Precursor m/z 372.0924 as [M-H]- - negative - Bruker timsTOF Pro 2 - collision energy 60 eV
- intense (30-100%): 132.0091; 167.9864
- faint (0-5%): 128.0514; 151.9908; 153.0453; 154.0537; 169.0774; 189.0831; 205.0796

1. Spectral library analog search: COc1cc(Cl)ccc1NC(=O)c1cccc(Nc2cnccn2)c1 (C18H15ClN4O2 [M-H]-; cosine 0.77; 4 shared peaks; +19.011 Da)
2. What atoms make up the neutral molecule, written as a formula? C19H17ClFN3O2
3. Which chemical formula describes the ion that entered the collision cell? C19H16ClFN3O2-
4. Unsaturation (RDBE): 12
5. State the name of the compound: N-(5-chloro-2-methoxyphenyl)-4-(3,5-dimethyl-1H-pyrazol-1-yl)-3-fluorobenzamide
6. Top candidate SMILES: COc1ccc(Cl)cc1NC(=O)c1ccc(-n2nc(C)cc2C)c(F)c1
